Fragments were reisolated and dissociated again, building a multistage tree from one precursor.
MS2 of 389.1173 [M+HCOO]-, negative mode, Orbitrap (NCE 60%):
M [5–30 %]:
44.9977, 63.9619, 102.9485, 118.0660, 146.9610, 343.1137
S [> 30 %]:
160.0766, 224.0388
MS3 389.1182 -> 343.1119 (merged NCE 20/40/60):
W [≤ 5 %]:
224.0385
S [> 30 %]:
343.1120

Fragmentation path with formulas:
C19H21N2O5S- -(CH2O2)-> C18H19N2O3S-
{"formula": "C18H20N2O3S", "smiles": "CC(=O)N1CCc2cc(S(=O)(=O)NC(C)c3ccccc3)ccc21"}
